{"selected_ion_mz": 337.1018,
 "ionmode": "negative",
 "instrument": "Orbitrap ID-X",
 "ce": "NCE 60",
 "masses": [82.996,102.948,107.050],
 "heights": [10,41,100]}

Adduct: [M-H]-
Neutral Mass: 338.1089
Formula: C19H18N2O2S
Fragments: 107.050 C7H7O-; 82.996 C4H3S-
Groups: amide; benzene ring; pyridine; thiophene
Smiles: Cc1ccccc1OCC(=O)NCc1cncc(-c2ccsc2)c1
